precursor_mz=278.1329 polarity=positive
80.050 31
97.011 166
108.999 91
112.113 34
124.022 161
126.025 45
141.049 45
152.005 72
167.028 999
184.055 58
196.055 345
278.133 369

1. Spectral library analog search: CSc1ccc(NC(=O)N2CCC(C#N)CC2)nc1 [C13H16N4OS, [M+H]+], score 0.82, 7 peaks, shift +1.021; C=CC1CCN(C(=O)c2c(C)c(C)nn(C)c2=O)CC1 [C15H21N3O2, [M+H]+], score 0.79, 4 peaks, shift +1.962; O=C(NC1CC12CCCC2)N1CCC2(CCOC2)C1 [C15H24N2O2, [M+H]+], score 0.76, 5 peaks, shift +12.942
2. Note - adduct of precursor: [M+H]+
3. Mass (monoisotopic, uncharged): 277.1249
4. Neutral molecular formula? C14H19N3OS
5. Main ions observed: 196.055 C8H10N3OS+; 184.055 C7H10N3OS+; 167.028 C7H7N2OS+; 152.005 C6H4N2OS+; 141.049 C6H9N2S+; 126.025 C5H6N2S+; 124.022 C6H6NS+; 108.999 C5H3NS+
6. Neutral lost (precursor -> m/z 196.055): C6H10
7. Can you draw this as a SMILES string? CSc1ccc(NC(=O)N2CC3C(C2)C3(C)C)nc1
8. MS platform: Bruker timsTOF Pro 2
9. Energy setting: stepped 20/40/60 eV
10. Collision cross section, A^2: 168.0
